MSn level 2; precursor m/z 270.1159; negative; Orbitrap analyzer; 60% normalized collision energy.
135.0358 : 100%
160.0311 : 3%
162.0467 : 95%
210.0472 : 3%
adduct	[M-H]-
formula	C14H14FN5
fragments	162.0467 C8H5FN3-
smiles	Cc1c(CNc2ncnc3ccc(F)cc23)cnn1C
